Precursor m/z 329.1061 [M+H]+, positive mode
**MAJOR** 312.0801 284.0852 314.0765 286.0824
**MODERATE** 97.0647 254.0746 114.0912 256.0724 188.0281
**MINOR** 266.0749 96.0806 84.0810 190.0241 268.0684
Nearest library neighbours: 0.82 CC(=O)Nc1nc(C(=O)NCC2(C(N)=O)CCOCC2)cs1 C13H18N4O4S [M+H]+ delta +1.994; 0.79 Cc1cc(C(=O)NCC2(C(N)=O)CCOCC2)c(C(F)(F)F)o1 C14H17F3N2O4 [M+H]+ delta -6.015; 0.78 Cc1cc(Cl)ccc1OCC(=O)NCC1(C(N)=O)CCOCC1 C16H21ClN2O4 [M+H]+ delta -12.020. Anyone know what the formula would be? C15H18ClFN2O3. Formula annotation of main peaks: 312.0801 C15H16ClFNO3+, 284.0852 C14H16ClFNO2+, 266.0749 C14H14ClFNO+, 254.0746 C13H14ClFNO+, 188.0281 C8H8ClFNO+, 114.0912 C6H12NO+, 97.0647 C6H9O+. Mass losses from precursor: H3N (ammonia) to 312.0801, CH3NO (formamide (or NH3 + CO)) to 284.0852. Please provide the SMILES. NC(=O)C1(CNC(=O)Cc2c(F)cccc2Cl)CCOCC1. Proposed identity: 4-{[2-(2-chloro-6-fluorophenyl)acetamido]methyl}oxane-4-carboxamide. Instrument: Bruker timsTOF Pro 2. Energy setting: 20 eV. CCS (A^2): 168.7.
